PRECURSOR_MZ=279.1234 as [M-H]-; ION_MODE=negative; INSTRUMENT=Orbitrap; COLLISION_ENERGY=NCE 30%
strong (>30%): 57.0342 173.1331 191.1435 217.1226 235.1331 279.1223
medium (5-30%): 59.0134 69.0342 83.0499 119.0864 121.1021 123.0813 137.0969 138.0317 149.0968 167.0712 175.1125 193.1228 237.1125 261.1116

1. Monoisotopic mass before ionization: 280.1311
2. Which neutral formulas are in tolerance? C9H13FN10 (-0.7 ppm), C15H20O5 (-1.4 ppm), C8H20N6O3S (-3.9 ppm); 10 CHNOPSFCl formulas within 5 ppm
3. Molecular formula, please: C15H20O5
4. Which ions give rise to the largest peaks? 235.1331 C14H19O3-, 217.1226 C14H17O2-, 173.1331 C13H17-
5. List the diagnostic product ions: 59.0134 = acetate or sugar cross-ring ion
6. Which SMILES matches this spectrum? C=C1C(=O)OC2C1CCC(C)C1(CCC(=O)O1)C2(C)O
7. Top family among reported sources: Asteraceae
